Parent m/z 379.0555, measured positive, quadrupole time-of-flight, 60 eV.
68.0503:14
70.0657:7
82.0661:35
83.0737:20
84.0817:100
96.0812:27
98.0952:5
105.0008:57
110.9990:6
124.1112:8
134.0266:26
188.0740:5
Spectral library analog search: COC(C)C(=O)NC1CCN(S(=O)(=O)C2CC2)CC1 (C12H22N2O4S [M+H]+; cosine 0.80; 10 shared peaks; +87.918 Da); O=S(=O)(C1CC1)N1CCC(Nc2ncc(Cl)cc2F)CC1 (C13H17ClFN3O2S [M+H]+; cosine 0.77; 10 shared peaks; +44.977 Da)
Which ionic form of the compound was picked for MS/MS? [M+H]+
Molecular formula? C14H19ClN2O4S2
Elemental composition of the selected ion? C14H20ClN2O4S2+
Main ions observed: 134.0266 C4H8NO2S+, 110.9990 C6H4Cl+, 105.0008 C3H5O2S+, 84.0817 C5H10N+, 83.0737 C5H9N+, 82.0661 C5H8N+, 70.0657 C4H8N+, 68.0503 C4H6N+
Loss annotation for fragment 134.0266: C10H12ClNO2S
Any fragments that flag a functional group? 84.0817 = tetrahydropyridinium (piperidine type)
Unsaturation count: 6
Which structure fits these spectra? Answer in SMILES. O=S(=O)(NC1CCCN(S(=O)(=O)C2CC2)C1)c1ccccc1Cl
